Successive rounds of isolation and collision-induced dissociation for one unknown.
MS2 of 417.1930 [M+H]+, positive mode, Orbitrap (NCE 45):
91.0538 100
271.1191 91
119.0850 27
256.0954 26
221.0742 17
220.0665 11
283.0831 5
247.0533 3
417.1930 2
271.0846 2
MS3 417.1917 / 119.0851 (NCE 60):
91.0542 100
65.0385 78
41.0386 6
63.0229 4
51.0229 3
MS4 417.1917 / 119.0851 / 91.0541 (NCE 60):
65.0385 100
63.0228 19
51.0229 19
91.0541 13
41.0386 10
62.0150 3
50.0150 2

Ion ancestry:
C24H25N4O3+, minus C15H14N4O3 gives C9H11+, minus C2H4 gives C7H7+
FORMULA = C24H24N4O3
SMILES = CCC(C(=O)Nc1cc(-c2cn3nc(OC)ccc3n2)ccc1OC)c1ccccc1
